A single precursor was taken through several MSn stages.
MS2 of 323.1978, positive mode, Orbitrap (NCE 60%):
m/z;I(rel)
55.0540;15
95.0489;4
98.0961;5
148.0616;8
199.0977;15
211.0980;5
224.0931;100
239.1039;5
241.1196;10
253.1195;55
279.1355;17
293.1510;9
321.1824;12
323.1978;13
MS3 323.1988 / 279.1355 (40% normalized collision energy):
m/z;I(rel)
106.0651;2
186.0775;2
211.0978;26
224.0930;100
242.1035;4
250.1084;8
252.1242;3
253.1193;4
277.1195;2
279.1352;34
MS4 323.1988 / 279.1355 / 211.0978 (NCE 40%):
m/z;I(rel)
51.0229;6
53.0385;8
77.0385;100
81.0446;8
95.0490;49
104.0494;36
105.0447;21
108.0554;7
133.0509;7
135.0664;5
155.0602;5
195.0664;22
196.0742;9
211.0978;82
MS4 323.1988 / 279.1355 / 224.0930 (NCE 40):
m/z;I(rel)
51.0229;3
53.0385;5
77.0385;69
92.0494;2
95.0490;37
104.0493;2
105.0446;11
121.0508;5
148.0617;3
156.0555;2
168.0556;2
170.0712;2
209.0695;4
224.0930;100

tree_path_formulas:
C18H23N6+, minus C3H8 gives C15H15N6+, minus C3H4N2 gives C12H11N4+
C18H23N6+, minus C3H8 gives C15H15N6+, minus C3H5N gives C12H10N5+
- Which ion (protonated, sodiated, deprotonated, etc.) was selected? [M+H]+
- Predicted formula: C18H22N6
- Which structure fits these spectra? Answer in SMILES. CC1CCN(c2nc(Nc3ccccc3)c3cnn(C)c3n2)CC1
